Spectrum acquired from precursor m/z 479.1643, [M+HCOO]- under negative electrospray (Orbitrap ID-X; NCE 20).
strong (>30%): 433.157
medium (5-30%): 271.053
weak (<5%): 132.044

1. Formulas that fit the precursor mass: C16H30Cl2F2N4O3 (-0.5 ppm), C25H26N2O3S (-0.7 ppm), C25H23F5O (-1.9 ppm), C12H23ClF4N10O (-4.6 ppm); 99 CHNOPSFCl formulas within 5 ppm
2. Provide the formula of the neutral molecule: C25H26N2O3S
3. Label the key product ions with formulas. 433.157 C25H25N2O3S-
4. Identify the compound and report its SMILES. O=C(Cc1ccc(NC(=O)C2(c3ccccc3)CCOCC2)cc1)NCc1cccs1
